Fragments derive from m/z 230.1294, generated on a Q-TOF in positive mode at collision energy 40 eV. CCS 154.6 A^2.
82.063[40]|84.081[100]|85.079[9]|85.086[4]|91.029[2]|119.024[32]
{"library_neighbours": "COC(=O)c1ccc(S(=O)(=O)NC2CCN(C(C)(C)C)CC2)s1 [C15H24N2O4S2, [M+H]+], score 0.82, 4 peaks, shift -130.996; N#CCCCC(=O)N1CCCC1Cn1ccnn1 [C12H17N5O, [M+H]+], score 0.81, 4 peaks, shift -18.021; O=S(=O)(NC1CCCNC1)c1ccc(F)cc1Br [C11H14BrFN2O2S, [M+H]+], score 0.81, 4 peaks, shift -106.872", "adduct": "[M+H-H2O]+", "neutral_mass": "247.1321", "formula": "C13H17N3O2", "fragments": "119.024 C6H3N2O+; 84.081 C5H10N+", "diagnostic_ions": "84.081 = tetrahydropyridinium (piperidine type)", "name": "5-[2-(2-hydroxyethyl)piperidine-1-carbonyl]-1H-pyrrole-3-carbonitrile", "smiles": "N#Cc1c[nH]c(C(=O)N2CCCCC2CCO)c1"}
